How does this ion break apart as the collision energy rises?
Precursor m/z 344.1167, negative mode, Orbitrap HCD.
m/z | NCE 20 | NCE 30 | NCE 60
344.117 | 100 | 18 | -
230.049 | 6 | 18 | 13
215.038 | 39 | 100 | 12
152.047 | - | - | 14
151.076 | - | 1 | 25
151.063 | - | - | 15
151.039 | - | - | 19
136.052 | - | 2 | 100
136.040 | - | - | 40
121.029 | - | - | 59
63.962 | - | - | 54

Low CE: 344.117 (C15H22NO6S-) most intense. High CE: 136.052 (C8H8O2-) most intense.
Question: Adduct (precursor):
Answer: [M-H]-
Question: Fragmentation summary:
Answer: 230.049 C9H12NO4S-, 215.038 C9H11O4S-, 151.076 C9H11O2-, 136.052 C8H8O2-, 63.962 O2S-
Question: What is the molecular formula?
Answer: C15H23NO6S
Question: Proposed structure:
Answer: COc1cc(C)c(S(=O)(=O)NC(C(=O)O)C(C)(C)C)cc1OC
Question: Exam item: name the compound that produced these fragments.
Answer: (2S)-2-(4,5-dimethoxy-2-methylbenzenesulfonamido)-3,3-dimethylbutanoic acid
